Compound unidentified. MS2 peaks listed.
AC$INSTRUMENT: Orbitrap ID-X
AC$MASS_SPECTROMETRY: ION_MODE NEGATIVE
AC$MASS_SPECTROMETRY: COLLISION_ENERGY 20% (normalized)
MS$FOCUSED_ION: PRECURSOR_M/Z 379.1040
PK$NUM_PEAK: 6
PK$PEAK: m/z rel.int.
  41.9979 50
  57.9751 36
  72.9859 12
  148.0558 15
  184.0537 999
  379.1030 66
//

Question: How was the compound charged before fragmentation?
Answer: [M-H]-
Question: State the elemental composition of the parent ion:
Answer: C17H17F2N4O2S-
Question: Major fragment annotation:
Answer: 41.9979 CNO-
Question: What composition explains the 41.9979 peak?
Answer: CNO-
Question: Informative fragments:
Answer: 41.9979 = cyanate
Question: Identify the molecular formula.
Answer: C17H18F2N4O2S
Question: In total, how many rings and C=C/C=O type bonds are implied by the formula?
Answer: 10
Question: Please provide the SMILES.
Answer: O=C(Nc1nnc(C2CCOCC2)s1)NC1CC1c1c(F)cccc1F
